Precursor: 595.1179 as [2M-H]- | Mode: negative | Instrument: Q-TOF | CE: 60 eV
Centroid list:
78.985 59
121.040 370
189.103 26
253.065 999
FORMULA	C12H14N2O5S
FRAGMENTS	253.065 C11H13N2O3S-, 121.040 C6H5N2O-, 78.985 CH3O2S-
GROUPS	carboxylic acid; amide; sulfone; pyridine
SMILES	O=C(O)c1cccc(C(=O)NC2CCCS(=O)(=O)C2)n1
